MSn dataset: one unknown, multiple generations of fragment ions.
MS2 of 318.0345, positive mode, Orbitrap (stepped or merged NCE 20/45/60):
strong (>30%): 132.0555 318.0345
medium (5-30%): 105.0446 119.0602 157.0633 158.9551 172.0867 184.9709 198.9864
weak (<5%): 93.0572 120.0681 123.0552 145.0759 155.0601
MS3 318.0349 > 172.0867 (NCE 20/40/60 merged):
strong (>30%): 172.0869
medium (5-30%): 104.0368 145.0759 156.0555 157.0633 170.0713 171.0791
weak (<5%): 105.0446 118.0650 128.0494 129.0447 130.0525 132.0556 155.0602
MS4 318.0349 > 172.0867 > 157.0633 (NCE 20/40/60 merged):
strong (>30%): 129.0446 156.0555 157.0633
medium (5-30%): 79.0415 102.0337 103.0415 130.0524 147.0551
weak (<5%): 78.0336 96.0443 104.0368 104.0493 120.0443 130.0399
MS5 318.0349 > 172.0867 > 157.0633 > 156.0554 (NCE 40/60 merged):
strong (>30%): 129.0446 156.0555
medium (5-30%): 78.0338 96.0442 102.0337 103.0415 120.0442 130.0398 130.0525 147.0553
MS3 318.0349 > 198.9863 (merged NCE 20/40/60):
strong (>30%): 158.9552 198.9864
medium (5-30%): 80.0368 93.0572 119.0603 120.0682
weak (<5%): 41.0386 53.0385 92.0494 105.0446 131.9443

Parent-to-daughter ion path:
C13H13BrN5+ -(C3H3BrN2)-> C10H10N3+ -(CH3)-> C9H7N3+ -(H)-> C9H6N3+
C13H13BrN5+ -(C6H5N3)-> C7H8BrN2+
Note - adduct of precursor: [M+H]+. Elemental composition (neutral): C13H12BrN5. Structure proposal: N#Cc1cc(N2CC(Cn3cc(Br)cn3)C2)ccn1.
